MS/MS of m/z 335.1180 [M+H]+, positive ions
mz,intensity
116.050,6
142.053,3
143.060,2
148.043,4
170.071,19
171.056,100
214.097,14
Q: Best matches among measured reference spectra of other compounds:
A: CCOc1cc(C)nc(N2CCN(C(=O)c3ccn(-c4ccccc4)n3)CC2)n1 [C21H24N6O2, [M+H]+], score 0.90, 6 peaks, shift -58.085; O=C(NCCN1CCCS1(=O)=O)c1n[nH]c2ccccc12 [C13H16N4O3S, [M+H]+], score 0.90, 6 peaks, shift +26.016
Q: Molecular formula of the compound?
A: C15H18N4O3S
Q: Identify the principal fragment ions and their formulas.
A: 214.097 C12H12N3O+, 171.056 C10H7N2O+, 170.071 C10H8N3+
Q: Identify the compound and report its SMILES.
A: O=C(NCCN1CCCS1(=O)=O)c1ccn(-c2ccccc2)n1
Q: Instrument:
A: Bruker timsTOF Pro 2
Q: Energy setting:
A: 40 eV
Q: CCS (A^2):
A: 177.1
